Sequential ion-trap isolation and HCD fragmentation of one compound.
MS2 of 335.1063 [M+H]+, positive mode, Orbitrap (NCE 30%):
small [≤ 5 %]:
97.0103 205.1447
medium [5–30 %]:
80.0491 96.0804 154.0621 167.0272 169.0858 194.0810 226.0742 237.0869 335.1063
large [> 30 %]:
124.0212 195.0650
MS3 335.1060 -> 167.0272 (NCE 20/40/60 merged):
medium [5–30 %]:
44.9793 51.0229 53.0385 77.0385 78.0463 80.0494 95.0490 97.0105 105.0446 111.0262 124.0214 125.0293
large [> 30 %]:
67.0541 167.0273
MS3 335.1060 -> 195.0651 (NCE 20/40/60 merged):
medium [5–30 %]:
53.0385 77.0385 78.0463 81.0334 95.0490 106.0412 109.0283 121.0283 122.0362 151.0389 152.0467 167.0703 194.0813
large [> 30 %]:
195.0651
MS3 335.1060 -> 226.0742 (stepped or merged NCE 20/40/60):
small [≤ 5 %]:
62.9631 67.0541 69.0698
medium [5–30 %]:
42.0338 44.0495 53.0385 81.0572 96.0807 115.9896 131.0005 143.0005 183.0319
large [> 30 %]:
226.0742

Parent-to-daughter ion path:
C16H19N2O4S+ -(C9H12O3)-> C7H7N2OS+
C16H19N2O4S+ -(C6H8N2S)-> C10H11O4+
Formula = C16H18N2O4S
Smiles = COc1cc(C(=O)NN=Cc2ccsc2C)cc(OC)c1OC
